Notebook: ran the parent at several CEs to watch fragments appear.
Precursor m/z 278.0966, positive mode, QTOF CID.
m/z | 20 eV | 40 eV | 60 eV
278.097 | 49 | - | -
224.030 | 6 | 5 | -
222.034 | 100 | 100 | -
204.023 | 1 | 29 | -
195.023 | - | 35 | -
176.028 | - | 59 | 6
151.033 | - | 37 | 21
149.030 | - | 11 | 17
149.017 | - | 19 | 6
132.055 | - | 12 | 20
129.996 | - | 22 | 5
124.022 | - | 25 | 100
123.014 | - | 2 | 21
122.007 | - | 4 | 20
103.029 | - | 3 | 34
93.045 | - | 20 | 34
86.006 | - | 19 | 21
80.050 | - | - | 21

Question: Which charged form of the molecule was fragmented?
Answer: [M+H]+
Question: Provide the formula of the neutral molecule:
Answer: C13H15N3O2S
Question: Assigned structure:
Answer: CC(C)(C)n1cc(C=Cc2ncc(C(=O)O)s2)cn1
